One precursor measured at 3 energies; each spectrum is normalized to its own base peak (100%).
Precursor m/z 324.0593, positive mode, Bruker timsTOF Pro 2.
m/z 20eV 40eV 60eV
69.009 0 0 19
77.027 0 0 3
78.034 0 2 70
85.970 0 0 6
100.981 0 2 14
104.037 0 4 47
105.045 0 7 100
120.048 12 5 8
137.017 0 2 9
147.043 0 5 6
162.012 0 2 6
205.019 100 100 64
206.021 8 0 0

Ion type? [M+H]+. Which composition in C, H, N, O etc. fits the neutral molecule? C12H13N5O2S2. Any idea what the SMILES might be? O=C(Nc1nnc(-c2ccccn2)s1)N1CCS(=O)CC1.
